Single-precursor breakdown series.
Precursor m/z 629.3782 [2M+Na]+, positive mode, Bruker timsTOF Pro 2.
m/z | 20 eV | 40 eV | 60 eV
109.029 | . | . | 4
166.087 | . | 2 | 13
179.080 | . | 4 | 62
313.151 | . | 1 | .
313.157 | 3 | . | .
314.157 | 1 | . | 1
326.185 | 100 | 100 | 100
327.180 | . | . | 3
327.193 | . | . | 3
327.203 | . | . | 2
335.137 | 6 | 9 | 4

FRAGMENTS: 326.185 C17H25N3NaO2+; 179.080 C7H12N2NaO2+
FORMULA: C17H25N3O2
SMILES: CCN(CC)C(=O)CNC(=O)N1CCC(c2ccccc2)C1
NAME: N,N-diethyl-2-[(3-phenylpyrrolidine-1-carbonyl)amino]acetamide
